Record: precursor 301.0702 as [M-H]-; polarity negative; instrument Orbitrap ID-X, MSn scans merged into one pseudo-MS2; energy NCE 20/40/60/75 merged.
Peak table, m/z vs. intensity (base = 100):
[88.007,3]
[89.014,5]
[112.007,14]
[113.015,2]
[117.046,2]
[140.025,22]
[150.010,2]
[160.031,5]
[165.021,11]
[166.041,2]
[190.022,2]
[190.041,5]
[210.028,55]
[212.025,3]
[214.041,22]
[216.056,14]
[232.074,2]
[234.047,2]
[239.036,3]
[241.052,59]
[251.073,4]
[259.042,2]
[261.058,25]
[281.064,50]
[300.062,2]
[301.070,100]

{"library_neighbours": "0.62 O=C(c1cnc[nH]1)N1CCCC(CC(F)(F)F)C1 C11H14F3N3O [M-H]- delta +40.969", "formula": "C15H9F3N4", "fragments": "281.064 C15H7F2N4-, 261.058 C15H6FN4-, 241.052 C15H5N4-, 216.056 C14H6N3-, 214.041 C14H4N3-", "smiles": "FC(F)(F)c1nc2ccc(-c3nc4ccccc4[nH]3)cc2[nH]1"}
